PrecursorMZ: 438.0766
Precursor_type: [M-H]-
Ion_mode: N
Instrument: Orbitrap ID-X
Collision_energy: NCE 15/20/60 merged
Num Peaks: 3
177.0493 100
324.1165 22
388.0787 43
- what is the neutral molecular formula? C19H19F2N3O3S2
- Give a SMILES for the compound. Cc1nn(CCNC(=O)c2ccccc2S(=O)(=O)C(F)F)c(C)c1-c1ccsc1
